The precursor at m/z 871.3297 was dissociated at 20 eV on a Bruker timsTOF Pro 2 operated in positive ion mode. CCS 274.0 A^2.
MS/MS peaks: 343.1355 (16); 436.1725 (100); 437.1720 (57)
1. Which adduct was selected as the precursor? [2M+H]+
2. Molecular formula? C21H26FN3O4S
